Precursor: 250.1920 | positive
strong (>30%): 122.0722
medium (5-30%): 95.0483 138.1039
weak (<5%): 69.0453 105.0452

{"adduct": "[M+H]+", "candidate_formulas": "C11H24FN3O2 (-2.1 ppm), C14H23N3O (+2.5 ppm), C12H28NO2P (-4.2 ppm), C7H20FN9 (+8.6 ppm); 5 CHNOPSFCl formulas within 10 ppm", "formula": "C14H23N3O", "smiles": "CC(C)c1nccc(NC2CCCCC2CO)n1", "instrument": "Bruker timsTOF Pro 2", "collision_energy": "60 eV", "ccs": "162.3"}
